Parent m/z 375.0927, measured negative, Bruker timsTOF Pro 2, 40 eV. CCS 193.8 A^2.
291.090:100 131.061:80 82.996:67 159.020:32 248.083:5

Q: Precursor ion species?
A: [M-H]-
Q: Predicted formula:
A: C20H16N4O2S
Q: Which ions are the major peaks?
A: 291.090 C16H11N4O2-; 248.083 C15H10N3O-; 159.020 C8H3N2O2-; 131.061 C8H7N2-; 82.996 C4H3S-
Q: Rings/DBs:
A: 15
Q: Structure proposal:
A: Cc1cccc2nc(C(=O)Nc3cccc(NC(=O)c4cccs4)c3)cn12
